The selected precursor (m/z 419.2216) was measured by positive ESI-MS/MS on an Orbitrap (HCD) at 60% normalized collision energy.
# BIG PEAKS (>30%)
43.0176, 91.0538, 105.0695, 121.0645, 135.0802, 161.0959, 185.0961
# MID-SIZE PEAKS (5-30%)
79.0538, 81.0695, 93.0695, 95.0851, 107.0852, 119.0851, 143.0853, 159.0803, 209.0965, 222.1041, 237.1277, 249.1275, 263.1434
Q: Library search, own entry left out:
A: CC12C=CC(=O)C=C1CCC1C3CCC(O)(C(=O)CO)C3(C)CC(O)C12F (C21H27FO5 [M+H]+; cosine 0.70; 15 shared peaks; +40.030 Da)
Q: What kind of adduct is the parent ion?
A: [M+H]+
Q: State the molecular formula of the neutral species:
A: C24H31FO5
Q: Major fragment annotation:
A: 161.0959 C11H13O+, 135.0802 C9H11O+, 43.0176 C2H3O+
Q: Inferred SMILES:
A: CC(=O)OC1(C(C)=O)CCC2C3CC(C)C4=CC(=O)C=CC4(C)C3(F)C(O)CC21C
Q: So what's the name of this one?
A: Fluorometholone acetate
